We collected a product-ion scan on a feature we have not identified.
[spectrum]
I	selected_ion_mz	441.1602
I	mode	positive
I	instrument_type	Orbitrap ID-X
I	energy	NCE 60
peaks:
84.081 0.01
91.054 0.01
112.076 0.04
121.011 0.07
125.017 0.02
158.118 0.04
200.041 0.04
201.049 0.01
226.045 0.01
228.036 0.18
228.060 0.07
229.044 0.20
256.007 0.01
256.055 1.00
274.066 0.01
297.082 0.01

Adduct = [M+H]+
Fragments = 256.055 C13H10N3OS+; 228.060 C12H10N3S+; 158.118 C8H16NO2+; 112.076 C6H10NO+
Formula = C22H24N4O4S
Groups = ester, amide, benzene ring, piperidine, thiazole
Smiles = CCOC(=O)C1CCN(C(=O)Cn2nc(C)c3sc(-c4ccccc4)nc3c2=O)CC1
Name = ETHYL 1-(2-{7-METHYL-4-OXO-2-PHENYL-4H,5H-[1,3]THIAZOLO[4,5-D]PYRIDAZIN-5-YL}ACETYL)PIPERIDINE-4-CARBOXYLATE
